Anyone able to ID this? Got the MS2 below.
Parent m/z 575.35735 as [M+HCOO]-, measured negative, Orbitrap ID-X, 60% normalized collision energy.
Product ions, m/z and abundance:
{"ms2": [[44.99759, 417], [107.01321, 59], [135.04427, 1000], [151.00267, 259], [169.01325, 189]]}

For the [M+HCOO]- case the neutral comes to 575.35735 - 44.9982 = 530.3591 Da.
Q: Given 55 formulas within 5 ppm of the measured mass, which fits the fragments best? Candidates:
C25H47FN6O5 -0.1 ppm, 100%
C30H49F3O4 +1.6 ppm, 100%
C28H46N6O4 +2.1 ppm, 100%
C32H50O6 -3.0 ppm, 100%
Parsimony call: C32H50O6 (-3.0 ppm, RDBE 8) beats C30H49F3O4, which covers the fragments equally but needs more heteroatom kinds.
The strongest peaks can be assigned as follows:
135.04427 C8H7O2-, loss of C25H44O6
107.01321 C6H3O2-, loss of C27H48O6
44.99759 CHO2-, loss of C32H50O6
Natural-product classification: Terpenoids / Triterpenoids
The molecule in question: Alisol F 24-acetate (C32H50O6), SMILES C1(C)(C)C(=O)CCC2(C)C1CCC1(C)C2C(O)CC2=C3C(C)CC(C(OC(C)=O)C(C)(C)O)OC3CC21C.
Remember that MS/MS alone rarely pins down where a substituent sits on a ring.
